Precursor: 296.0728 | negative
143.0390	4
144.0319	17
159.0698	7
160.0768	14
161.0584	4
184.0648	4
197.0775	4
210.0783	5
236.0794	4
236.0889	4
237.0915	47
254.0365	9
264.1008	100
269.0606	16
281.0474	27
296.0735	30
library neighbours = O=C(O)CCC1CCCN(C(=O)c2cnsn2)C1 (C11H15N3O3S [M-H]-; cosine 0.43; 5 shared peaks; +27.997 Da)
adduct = [M-H]-
formula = C13H11N7S
precursor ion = C13H10N7S-
fragments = 281.0474 C12H7N7S-, 269.0606 C12H9N6S-, 160.0768 C8H8N4-
neutral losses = CH3 (a methyl radical) to 281.0474, CHN (hydrogen cyanide) to 269.0606
smiles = c1cnc(Sc2nc3nc(C)c(C)c(C)n3n2)c(C#N)n1
instrument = Bruker timsTOF Pro 2
collision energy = stepped 20/40/60 eV
ccs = 169.5
